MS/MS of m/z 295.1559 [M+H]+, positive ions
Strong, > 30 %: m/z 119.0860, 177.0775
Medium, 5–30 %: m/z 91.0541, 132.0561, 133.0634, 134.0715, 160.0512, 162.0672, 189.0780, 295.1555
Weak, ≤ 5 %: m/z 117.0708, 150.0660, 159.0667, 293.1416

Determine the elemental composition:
C17H18N4O
Top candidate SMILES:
Cc1ccc(CNC(=O)c2cnc3c(c2)ncn3C)c(C)c1
Instrument:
Bruker timsTOF Pro 2
Collision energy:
40 eV
Collision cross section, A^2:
182.3
